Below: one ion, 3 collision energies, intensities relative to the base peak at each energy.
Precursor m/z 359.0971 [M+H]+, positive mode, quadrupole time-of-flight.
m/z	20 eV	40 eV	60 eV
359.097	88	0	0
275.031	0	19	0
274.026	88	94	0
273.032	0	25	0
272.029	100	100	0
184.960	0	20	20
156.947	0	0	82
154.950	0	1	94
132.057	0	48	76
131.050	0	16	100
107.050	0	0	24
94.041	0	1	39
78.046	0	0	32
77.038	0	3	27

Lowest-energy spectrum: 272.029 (C11H15BrNO2+) on top. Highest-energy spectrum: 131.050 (C9H7O+) on top.
Fragments	272.029 C11H15BrNO2+; 184.960 C7H6BrO+; 154.950 C6H4Br+; 132.057 C9H8O+; 131.050 C9H7O+; 107.050 C7H7O+; 94.041 C6H6O+; 78.046 C6H6+
Formula	C15H23BrN2O3
Name	2-{[3-(3-bromophenoxy)-2-hydroxypropyl](methyl)amino}-N-(propan-2-yl)acetamide
Smiles	CC(C)NC(=O)CN(C)CC(O)COc1cccc(Br)c1
